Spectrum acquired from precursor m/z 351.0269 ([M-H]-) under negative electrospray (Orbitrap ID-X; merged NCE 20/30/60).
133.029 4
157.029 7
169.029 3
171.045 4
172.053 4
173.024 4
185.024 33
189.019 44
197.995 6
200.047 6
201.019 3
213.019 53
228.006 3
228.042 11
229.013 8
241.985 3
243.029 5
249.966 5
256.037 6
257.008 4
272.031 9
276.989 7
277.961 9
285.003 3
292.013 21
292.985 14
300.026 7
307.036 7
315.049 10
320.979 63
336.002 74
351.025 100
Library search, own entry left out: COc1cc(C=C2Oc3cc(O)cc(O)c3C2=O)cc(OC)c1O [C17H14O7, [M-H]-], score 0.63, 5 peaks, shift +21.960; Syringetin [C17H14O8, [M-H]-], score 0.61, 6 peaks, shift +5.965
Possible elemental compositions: C16H14FO4PS (+2.1 ppm), C16H13ClO7 (-2.3 ppm), C13H4F4N6O2 (+2.8 ppm); 78 CHNOPSFCl formulas within 5 ppm
Top-ranked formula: C16H13ClO7
Assign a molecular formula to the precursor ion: C16H12ClO7-
Q: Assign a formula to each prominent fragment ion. 336.002 C15H9ClO7-, 320.979 C14H6ClO7-, 213.019 C12H5O4-, 189.019 C10H5O4-, 185.024 C11H5O3-
What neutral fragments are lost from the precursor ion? CH3 (a methyl radical) to 336.002
Biosynthesis-based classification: Shikimates and Phenylpropanoids / Coumarins / Isocoumarins
Candidate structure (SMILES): COC1=C(Cl)C(C)(O)c2c(oc(=O)c3c(O)cc(OC)cc23)C1=O
Which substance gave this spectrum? (1R)-2-chloro-1,7-dihydroxy-3,9-dimethoxy-1-methylbenzo[c]chromene-4,6-dione
Reported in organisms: Rhizopycnis vagum
